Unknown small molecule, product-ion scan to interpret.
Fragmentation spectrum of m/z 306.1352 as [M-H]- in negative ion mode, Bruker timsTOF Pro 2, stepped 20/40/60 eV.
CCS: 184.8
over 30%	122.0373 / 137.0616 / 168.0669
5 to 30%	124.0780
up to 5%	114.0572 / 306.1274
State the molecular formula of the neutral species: C16H21NO5
Proposed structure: COc1cc(C)ccc1OCCC(=O)N1CCC(C(=O)O)C1
